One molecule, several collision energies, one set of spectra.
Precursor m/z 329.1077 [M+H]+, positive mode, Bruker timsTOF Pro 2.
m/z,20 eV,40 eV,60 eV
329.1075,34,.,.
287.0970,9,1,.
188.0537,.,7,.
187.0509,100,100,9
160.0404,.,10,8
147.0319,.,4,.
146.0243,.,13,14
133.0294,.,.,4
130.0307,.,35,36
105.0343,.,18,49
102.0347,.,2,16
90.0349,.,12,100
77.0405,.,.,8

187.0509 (C10H7N2O2+) dominates at low energy and 90.0349 (C6H4N+) at high energy.
Fragments	187.0509 C10H7N2O2+; 105.0343 C7H5O+; 102.0347 C7H4N+; 90.0349 C6H4N+
Formula	C16H16N4O2S
Smiles	CCCc1csc(NC(=O)c2ccccc2-c2nnc(C)o2)n1
